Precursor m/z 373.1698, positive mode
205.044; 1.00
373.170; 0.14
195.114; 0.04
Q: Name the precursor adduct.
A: [M+H]+
Q: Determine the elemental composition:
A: C19H24N4O2S
Q: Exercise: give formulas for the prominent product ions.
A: 205.044 C10H9N2OS+, 195.114 C10H15N2O2+
Q: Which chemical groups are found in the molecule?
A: amide; lactam; piperidine; thiazole
Q: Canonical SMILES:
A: Cc1cc(C(=O)N2CCC3(CCN(C)C3=O)CC2)c(C)n1-c1nccs1
Q: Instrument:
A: Bruker timsTOF Pro 2
Q: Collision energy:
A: 20 eV
Q: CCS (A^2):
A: 191.0
